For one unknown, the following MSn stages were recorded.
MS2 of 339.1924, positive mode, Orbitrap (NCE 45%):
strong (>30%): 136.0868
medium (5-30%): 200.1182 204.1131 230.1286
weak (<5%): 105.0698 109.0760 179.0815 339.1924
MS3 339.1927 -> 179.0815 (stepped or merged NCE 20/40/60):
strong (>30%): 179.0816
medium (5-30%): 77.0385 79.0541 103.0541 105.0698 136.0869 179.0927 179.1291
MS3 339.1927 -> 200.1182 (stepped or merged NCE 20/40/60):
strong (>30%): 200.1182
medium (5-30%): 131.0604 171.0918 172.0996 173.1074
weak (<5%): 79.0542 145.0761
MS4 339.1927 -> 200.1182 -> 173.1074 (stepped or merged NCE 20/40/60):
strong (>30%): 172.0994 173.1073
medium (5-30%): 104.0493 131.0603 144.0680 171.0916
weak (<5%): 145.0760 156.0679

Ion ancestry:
C18H23N6O+ -(C6H9N3O)-> C12H14N3+ -(CHN)-> C11H13N2+
Precursor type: [M+H]+
Identify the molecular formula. C18H22N6O
Structural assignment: Cc1cncnc1N1CCN(C(=O)c2cc3c(nn2)CCCC3)CC1
